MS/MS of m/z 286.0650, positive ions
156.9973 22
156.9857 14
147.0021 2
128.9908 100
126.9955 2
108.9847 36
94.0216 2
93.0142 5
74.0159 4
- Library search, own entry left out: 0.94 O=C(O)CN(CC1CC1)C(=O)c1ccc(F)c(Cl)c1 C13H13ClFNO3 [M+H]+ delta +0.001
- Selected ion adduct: [M+H]+
- Possible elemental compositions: C14H8F5N (+0.1 ppm), C13H13ClFNO3 (+3.2 ppm), C11H10ClF2N5 (-5.5 ppm); 41 CHNOPSFCl formulas within 10 ppm
- Anyone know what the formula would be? C13H13ClFNO3
- Annotated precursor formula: C13H14ClFNO3+
- Structure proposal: O=C(O)CN(CC1CC1)C(=O)c1ccc(Cl)c(F)c1
- Instrument: Bruker timsTOF Pro 2
- Which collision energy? 60 eV
- Collision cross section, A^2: 161.2
